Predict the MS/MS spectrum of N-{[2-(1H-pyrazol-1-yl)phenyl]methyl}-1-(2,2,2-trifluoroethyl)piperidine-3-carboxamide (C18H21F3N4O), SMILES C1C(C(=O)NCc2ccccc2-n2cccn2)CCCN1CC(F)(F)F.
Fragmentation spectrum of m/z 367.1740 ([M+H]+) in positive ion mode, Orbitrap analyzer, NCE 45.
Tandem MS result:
117.0573, 2%; 130.0652, 9%; 138.0526, 5%; 157.0760, 100%; 166.0839, 72%; 174.1028, 3%; 194.0790, 3%
